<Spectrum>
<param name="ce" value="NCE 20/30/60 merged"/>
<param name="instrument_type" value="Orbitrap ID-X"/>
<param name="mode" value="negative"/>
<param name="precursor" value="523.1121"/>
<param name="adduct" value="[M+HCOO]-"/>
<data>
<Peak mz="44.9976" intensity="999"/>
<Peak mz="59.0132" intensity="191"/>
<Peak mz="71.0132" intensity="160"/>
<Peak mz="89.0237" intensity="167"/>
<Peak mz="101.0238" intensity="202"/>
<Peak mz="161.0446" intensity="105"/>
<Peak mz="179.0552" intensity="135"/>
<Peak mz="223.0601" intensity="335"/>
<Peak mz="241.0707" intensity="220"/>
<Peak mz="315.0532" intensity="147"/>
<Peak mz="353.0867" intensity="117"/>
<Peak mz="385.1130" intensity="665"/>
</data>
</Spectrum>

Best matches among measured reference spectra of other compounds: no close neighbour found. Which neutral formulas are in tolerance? C19H26O12S (-1.3 ppm), C22H29Cl2FO4S (-1.8 ppm), C19H23ClF3N4O3P (-2.0 ppm), C14H20F5N6O5P (-2.9 ppm); 216 CHNOPSFCl formulas within 5 ppm. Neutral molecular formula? C19H26O12S. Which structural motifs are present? ester, alcohol, methoxy, thioether, glycoside. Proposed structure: COC(=O)C1=COC(OC2OC(CO)C(O)C(O)C2O)C2C(COC(=O)SC)=CC(O)C12. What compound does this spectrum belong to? Paederosidic acid methyl ester. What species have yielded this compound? Paederia scandens, Paederia foetida, Saprosma scortechinii.
